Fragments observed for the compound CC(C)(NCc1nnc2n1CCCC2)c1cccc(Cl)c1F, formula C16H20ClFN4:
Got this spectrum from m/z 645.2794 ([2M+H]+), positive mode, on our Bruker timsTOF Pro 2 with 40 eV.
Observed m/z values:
124.089:56[C6H10N3+] 136.088:37 153.114:654[C7H13N4+] 323.143:999[C16H21ClFN4+]
